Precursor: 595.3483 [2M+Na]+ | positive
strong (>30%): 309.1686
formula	C16H22N4O
fragments	309.1686 C16H22N4NaO+
instrument	Bruker timsTOF Pro 2
collision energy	20 eV
ccs	239.0
